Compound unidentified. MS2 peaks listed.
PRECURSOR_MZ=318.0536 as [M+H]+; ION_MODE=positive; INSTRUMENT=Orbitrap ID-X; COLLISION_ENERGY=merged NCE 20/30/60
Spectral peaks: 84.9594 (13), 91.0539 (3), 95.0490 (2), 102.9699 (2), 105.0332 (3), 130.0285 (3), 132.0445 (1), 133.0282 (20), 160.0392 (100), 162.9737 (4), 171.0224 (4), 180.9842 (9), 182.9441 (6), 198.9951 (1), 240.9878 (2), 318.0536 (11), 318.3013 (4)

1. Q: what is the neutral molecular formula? C14H11N3O4S
2. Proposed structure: c1(=O)[nH]c(CSCN2C(=O)c3ccccc3C2=O)cc(=O)[nH]1
